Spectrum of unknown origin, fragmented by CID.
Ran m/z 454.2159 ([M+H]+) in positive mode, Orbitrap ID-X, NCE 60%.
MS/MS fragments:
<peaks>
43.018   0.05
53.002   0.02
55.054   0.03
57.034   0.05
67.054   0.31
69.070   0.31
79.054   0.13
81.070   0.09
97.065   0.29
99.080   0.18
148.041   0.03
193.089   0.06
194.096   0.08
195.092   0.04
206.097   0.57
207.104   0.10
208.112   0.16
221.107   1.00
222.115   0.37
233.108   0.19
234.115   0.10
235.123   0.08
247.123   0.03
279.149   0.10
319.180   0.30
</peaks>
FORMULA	C25H31N3O3S
GROUPS	tertiary amine, aniline nitrogen, benzene ring, indole
SMILES	O=S1(=O)CCN(Cc2cc(NCC3CCOCC3)c3[nH]c(-c4ccccc4)cc3c2)CC1
